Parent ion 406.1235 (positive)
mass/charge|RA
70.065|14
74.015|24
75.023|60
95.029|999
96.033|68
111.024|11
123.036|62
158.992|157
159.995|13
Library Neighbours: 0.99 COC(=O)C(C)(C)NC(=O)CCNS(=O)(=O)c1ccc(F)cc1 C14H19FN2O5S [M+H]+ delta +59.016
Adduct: [M+H]+
Formula: C19H20FN3O4S
Fragments: 158.992 C6H4FO2S+, 95.029 C6H4F+, 75.023 C6H3+
Groups: amide, sulfonamide, benzene ring, pyrrolidine, aryl fluoride
Smiles: CC(=O)Nc1ccc(NC(=O)C2CCCN2S(=O)(=O)c2ccc(F)cc2)cc1
Name: N-(4-acetamidophenyl)-1-(4-fluorobenzenesulfonyl)pyrrolidine-2-carboxamide
Instrument: Bruker timsTOF Pro 2
Collision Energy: 60 eV
Ccs: 198.6
